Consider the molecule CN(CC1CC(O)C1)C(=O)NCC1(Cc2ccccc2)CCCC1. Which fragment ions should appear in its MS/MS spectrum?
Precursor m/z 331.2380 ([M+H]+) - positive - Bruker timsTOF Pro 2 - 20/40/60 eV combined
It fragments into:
Large [> 30 %] at m/z 116.108 [C6H14NO+], 331.238 [C20H31N2O2+].
Medium [5–30 %] at m/z 91.055 [C7H7+], 98.097 [C6H12N+], 313.229 [C20H29N2O+].
Small [≤ 5 %] at m/z 105.071 [C8H9+].
